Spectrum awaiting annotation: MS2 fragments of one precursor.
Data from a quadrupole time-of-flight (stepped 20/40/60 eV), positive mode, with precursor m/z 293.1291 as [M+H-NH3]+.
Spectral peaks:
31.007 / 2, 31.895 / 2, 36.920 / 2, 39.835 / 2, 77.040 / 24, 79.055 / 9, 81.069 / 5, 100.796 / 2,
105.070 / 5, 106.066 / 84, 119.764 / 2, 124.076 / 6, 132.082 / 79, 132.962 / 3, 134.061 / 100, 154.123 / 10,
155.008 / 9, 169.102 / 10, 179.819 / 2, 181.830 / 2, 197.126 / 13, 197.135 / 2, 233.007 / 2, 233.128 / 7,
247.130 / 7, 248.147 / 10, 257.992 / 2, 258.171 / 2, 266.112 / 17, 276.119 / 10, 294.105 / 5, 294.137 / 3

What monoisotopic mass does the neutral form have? 309.1477. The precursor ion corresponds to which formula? C18H17N2O2+. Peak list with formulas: 134.061 C8H8NO+, 132.082 C9H10N+, 106.066 C7H8N+, 105.070 C8H9+, 79.055 C6H7+, 77.040 C6H5+. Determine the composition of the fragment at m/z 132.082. C9H10N+. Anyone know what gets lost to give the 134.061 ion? C10H9NO. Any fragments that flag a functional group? 77.040 = phenyl. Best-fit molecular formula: C18H19N3O2. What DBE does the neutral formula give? 11. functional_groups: amide, benzene ring. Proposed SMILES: NC(=O)C1c2ccccc2CCN1C(=O)c1cc[nH]c1C1CC1. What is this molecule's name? 2-(2-cyclopropyl-1H-pyrrole-3-carbonyl)-1,2,3,4-tetrahydroisoquinoline-1-carboxamide.
